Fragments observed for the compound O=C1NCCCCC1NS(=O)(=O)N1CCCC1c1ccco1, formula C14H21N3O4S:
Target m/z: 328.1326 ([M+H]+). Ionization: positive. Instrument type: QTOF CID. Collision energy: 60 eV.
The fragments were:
M/Z | I | assignment
:--- | :--- | :---
191.049 | 12 | 
163.055 | 16 | 
145.004 | 9 | 
133.046 | 6 | 
121.066 | 40 | C8H9O+
111.093 | 34 | C6H11N2+
103.055 | 100 | C8H7+
95.050 | 17 | C6H7O+
94.066 | 11 | C6H8N+
93.071 | 50 | C7H9+
91.055 | 66 | C7H7+
84.082 | 79 | C5H10N+
82.066 | 10 | C5H8N+
81.034 | 9 | C5H5O+
79.055 | 10 | C6H7+
77.040 | 67 | C6H5+
